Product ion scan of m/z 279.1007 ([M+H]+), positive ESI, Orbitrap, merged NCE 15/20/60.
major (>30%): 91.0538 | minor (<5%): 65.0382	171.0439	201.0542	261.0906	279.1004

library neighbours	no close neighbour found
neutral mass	278.0943
candidate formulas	C10H18N2O5S (-0.8 ppm), C10H15F5O3 (-2.6 ppm), C18H14O3 (-3.1 ppm), C8H15ClF4N4 (+4.6 ppm); 18 CHNOPSFCl formulas within 5 ppm
formula	C18H14O3
groups	carboxylic acid; benzene ring
smiles	O=C(O)c1cc2ccccc2cc1OCc1ccccc1
